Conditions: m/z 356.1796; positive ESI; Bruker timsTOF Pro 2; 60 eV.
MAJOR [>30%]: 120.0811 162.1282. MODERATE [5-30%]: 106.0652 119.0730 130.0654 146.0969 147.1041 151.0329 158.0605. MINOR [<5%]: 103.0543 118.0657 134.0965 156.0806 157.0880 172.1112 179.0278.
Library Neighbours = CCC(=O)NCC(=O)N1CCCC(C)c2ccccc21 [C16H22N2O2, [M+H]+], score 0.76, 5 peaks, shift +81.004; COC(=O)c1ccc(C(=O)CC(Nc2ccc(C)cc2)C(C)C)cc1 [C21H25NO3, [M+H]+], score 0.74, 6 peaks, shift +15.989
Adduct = [M+H]+
Neutral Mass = 355.1718
Formula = C20H25N3OS
Smiles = Cc1csc2nc(CNc3ccc(C(C)C)cc3C(C)C)cc(=O)n12
